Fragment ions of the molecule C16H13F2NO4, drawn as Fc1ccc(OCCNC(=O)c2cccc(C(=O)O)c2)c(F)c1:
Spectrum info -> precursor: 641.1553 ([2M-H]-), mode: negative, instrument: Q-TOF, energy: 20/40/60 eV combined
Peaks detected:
strong (>30%): 129.0161 [C6H3F2O-] 320.0741 [C16H12F2NO4-]
medium (5-30%): 190.0513 [C10H8NO3-]
weak (<5%): 146.0612 [C9H8NO-]
Ion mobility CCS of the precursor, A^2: 246.8
